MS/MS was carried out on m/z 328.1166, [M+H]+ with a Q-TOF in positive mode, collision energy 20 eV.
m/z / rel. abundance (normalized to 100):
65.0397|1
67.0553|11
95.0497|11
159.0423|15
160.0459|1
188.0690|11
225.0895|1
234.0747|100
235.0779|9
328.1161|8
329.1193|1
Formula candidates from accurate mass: C12H18N5O4P (-1.0 ppm), C16H16F3NO3 (+3.3 ppm), C13H18ClF4N3 (-9.8 ppm); 52 CHNOPSFCl formulas within 10 ppm. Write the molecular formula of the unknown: C16H16F3NO3. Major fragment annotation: 234.0747 C10H11F3NO2+; 188.0690 C9H9F3N+; 159.0423 C8H6F3+; 67.0553 C5H7+. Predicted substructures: carboxylic acid, amide, benzene ring, trifluoromethyl. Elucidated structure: c1(CN(CC(=O)O)C(=O)C2CC=CC2)ccc(C(F)(F)F)cc1.
